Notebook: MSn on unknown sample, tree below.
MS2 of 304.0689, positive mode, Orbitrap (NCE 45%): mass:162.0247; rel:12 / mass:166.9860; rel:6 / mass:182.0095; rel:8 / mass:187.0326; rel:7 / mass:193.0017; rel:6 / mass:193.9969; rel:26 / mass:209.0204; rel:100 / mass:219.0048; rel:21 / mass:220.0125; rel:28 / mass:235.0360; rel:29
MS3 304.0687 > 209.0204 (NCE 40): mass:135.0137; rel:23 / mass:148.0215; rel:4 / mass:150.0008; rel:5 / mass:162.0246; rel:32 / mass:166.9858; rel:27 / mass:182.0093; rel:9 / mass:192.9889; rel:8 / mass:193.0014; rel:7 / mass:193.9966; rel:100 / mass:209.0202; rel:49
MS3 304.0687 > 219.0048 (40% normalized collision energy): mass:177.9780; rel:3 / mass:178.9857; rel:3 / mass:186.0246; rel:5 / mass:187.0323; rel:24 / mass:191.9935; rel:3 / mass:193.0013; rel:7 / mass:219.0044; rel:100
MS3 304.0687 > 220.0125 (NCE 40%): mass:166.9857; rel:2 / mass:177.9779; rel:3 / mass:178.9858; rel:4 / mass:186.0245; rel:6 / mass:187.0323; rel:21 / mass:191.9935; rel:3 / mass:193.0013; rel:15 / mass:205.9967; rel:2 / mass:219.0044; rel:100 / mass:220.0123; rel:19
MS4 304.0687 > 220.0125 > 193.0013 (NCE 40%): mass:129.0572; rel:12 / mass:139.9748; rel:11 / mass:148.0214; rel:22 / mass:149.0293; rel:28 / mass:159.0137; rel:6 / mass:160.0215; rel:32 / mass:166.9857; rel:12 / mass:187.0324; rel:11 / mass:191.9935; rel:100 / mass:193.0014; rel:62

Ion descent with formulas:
C13H14N5S2+ -(C4H5N3)-> C9H9N2S2+
C13H14N5S2+ -(C3H7N3)-> C10H7N2S2+
C13H14N5S2+ -(C3H6N3)-> C10H8N2S2+ -(CHN)-> C9H7NS2+
{"adduct": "[M+H]+", "formula": "C13H13N5S2", "smiles": "CSc1cccc2sc(N3CC(n4nccn4)C3)nc12"}
